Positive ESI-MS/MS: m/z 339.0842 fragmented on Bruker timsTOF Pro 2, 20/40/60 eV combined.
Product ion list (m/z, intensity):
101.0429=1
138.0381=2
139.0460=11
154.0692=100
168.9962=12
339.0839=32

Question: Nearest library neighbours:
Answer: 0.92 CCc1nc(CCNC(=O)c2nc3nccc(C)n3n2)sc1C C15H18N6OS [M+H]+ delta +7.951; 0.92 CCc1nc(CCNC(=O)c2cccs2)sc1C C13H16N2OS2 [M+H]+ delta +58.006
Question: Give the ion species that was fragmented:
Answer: [M+H]+
Question: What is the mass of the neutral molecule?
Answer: 338.0759
Question: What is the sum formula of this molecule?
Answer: C15H18N2O3S2
Question: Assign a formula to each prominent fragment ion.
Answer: 168.9962 C7H5O3S+; 154.0692 C8H12NS+; 139.0460 C7H9NS+
Question: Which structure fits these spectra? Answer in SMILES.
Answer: CCc1nc(CCNC(=O)c2ccc(C(=O)OC)s2)sc1C
